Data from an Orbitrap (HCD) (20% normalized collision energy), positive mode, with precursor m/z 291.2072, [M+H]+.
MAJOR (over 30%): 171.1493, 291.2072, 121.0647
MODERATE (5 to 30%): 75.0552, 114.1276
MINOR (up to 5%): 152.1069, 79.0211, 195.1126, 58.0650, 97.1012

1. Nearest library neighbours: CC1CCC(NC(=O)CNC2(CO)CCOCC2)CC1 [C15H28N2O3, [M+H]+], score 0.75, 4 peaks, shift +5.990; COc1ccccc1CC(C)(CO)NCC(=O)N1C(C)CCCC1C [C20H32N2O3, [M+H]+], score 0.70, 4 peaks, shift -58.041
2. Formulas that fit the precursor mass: C10H26N8S (-0.7 ppm), C17H26N2O2 (+1.7 ppm), C14H27FN2O3 (-2.2 ppm), C16H31ClO2 (-4.6 ppm), C12H27ClN6 (+4.7 ppm); 6 CHNOPSFCl formulas within 5 ppm
3. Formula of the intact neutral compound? C17H26N2O2
4. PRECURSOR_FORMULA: C17H27N2O2+
5. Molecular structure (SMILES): CC(c1cccc(O)c1)N(C)C(=O)NC1CCCCCC1
